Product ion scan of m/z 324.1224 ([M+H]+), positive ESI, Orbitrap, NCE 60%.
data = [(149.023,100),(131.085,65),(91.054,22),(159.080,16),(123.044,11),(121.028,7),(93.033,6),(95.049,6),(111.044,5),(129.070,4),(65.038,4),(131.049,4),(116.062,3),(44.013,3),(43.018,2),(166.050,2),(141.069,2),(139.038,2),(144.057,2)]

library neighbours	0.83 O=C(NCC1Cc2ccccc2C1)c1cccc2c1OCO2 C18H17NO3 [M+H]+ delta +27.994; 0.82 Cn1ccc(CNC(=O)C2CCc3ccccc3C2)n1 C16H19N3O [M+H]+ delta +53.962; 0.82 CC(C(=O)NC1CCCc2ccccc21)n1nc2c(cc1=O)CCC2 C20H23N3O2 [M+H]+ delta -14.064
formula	C19H17NO4
smiles	CC(Cc1cc2ccccc2o1)NC(=O)c1ccc2c(c1)OCO2
